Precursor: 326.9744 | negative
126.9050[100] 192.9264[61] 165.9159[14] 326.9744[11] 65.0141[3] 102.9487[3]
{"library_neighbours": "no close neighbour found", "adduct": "[M-H]-", "formula": "C10H9IN4O", "smiles": "O=C(NCc1ccccn1)c1[nH]ncc1I", "instrument": "Orbitrap ID-X, MSn scans merged into one pseudo-MS2", "collision_energy": "NCE 20/30/40/60 merged"}
